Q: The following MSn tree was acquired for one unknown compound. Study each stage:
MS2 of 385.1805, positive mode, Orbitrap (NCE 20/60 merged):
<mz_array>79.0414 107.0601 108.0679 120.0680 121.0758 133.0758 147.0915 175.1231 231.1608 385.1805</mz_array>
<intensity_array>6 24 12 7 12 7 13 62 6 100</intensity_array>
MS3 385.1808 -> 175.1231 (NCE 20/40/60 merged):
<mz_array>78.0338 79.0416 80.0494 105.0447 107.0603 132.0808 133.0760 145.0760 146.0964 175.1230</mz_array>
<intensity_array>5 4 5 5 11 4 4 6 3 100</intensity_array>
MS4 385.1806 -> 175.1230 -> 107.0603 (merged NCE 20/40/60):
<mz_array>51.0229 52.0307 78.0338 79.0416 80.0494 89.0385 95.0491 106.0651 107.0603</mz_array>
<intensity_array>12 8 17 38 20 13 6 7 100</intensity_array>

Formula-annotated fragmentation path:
C19H25N6OS+ -(C8H10N4OS)-> C11H15N2+ -(C5H8)-> C6H7N2+
ADDUCT: [M+H]+
FORMULA: C19H24N6OS
SMILES: c1(=O)cc(CC)nc2sc(N(C)CC3CCN(c4ccncc4)CC3)nn12
